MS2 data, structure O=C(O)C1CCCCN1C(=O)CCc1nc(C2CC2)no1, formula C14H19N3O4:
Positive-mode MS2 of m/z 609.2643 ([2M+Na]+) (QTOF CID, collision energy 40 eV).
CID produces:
205.0590 24
316.1272 100 C14H19N3NaO4+
